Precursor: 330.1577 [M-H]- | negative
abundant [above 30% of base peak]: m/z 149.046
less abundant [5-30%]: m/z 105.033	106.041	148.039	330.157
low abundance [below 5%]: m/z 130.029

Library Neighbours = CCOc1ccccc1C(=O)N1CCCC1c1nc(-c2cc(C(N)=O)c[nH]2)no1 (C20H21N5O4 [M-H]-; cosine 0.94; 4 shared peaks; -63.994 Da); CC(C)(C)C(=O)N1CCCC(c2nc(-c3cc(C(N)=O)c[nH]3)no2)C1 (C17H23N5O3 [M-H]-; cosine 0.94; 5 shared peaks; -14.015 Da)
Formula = C16H21N5O3
Fragments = 149.046 C6H5N4O-; 106.041 C5H4N3-
Groups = amide, piperidine
Smiles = CC(C)C(=O)N1CCC(c2nc(-c3cc(C(N)=O)c[nH]3)no2)CC1
Instrument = Bruker timsTOF Pro 2
Collision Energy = stepped 20/40/60 eV
Ccs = 259.1
